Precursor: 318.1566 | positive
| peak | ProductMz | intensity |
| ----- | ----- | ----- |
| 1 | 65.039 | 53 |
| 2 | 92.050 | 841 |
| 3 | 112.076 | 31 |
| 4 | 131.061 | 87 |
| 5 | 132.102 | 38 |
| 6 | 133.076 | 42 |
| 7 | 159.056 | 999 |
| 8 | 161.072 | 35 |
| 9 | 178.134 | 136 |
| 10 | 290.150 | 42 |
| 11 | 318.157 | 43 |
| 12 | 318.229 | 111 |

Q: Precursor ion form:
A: [M+H]+
Q: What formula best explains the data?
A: C15H19N5O3
Q: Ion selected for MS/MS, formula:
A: C15H20N5O3+
Q: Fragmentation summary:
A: 132.102 C6H14NO2+; 112.076 C6H10NO+; 92.050 C6H6N+; 65.039 C5H5+
Q: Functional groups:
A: amide, alcohol, pyridine, morpholine
Q: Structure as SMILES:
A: CC1CN(C(=O)c2cn(Cc3ccccn3)nn2)CC(CO)O1
Q: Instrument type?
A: Bruker timsTOF Pro 2
Q: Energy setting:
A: 20/40/60 eV combined
Q: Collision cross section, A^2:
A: 174.3
